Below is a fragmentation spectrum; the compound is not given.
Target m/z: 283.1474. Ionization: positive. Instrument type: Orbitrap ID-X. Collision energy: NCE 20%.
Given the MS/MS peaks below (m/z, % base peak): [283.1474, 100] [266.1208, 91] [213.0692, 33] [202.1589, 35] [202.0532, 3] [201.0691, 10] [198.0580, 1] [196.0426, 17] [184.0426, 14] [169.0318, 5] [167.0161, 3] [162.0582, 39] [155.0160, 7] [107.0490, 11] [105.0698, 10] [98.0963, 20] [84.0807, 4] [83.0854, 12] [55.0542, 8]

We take [M+H]+, so the intact neutral weighs 283.1474 - 1.0073 = 282.1401 Da.
Within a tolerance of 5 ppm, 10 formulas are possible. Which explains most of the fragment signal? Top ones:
C14H22N2O2S -0.3 ppm, 99%
C13H24ClFO3 +1.1 ppm, 20%
C12H16F2N6 -1.2 ppm, 85%
C11H23FN2O3S -4.3 ppm, 26%
In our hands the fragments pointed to C14H22N2O2S: -0.3 ppm, RDBE 5.
How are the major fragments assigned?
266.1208 C14H20NO2S+, loss of ammonia (H3N)
213.0692 C9H13N2O2S+, loss of C5H10
196.0426 C9H10NO2S+, loss of C5H13N
162.0582 C6H12NO2S+, loss of C8H11N
98.0963 C6H12N+, loss of C8H11NO2S
Q: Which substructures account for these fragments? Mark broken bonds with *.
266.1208 *CCc1ccc(S(=O)(=O)N2CCCCC2C)cc1
213.0692 *CN(*)S(=O)(=O)c1ccc(CCN)cc1
162.0582 *S(=O)(=O)N1CCCCC1C
98.0963 *N1CCCCC1C
All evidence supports C14H22N2O2S with the connectivity CC1CCCCN1S(=O)(=O)c1ccc(CCN)cc1.
